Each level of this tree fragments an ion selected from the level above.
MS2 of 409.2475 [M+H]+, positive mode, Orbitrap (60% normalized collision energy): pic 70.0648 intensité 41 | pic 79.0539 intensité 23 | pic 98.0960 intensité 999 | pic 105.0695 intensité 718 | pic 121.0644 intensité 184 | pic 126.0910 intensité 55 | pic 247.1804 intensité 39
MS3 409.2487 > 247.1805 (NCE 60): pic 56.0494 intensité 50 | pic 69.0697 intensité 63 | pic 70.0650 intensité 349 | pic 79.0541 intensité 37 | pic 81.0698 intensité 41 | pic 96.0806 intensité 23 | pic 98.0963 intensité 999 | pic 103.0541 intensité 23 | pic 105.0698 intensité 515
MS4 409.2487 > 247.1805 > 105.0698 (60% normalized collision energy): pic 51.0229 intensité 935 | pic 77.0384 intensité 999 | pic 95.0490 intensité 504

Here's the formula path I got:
C25H33N2O3+ -(C10H10O2)-> C15H23N2O+ -(C7H14N2O)-> C8H9+
Question: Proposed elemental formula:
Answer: C25H32N2O3
Question: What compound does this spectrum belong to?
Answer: 1-[3-(4-METHOXYPHENYL)PROPANOYL]-3-METHYL-N-[(2-METHYLPHENYL)METHYL]PIPERIDINE-3-CARBOXAMIDE
Question: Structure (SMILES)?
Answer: COc1ccc(CCC(=O)N2CCCC(C)(C(=O)NCc3ccccc3C)C2)cc1
